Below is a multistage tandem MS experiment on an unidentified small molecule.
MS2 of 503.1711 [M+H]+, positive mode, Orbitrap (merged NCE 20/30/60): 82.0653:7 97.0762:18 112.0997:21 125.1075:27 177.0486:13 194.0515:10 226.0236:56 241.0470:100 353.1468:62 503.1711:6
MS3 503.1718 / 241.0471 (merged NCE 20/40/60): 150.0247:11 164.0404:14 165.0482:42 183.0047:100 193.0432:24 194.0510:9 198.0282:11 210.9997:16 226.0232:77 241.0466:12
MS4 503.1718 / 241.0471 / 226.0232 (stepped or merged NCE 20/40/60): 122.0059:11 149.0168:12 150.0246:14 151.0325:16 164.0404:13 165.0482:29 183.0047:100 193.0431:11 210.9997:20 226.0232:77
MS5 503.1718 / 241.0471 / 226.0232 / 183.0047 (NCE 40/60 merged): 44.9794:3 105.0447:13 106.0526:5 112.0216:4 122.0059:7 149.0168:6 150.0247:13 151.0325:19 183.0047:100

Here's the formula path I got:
C23H31N6OS3+, minus C13H18N4S gives C10H13N2OS2+, minus CH3 gives C9H10N2OS2+, minus C2H3O gives C7H7N2S2+
{"formula": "C23H30N6OS3", "class": "Carboxylic acids and derivatives / Amino acids, peptides, and analogues", "smiles": "CSc1cc(C)nc(SC)c1NC(=O)CN1CCN(CCSc2nc3ccccc3[nH]2)CC1"}
